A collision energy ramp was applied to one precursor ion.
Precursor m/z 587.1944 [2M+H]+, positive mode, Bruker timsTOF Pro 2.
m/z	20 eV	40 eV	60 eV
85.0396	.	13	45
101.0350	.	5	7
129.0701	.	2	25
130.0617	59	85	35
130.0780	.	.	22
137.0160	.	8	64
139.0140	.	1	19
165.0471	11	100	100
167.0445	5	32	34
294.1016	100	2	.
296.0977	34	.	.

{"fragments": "165.0471 C10H10Cl+, 137.0160 C8H6Cl+, 130.0780 C10H10+, 130.0617 C4H8N3O2+, 129.0701 C10H9+, 85.0396 C3H5N2O+", "formula": "C14H16ClN3O2", "smiles": "O=C1NCC(C(=O)NC2(c3ccc(Cl)cc3)CCC2)N1", "name": "N-[1-(4-chlorophenyl)cyclobutyl]-2-oxoimidazolidine-4-carboxamide"}
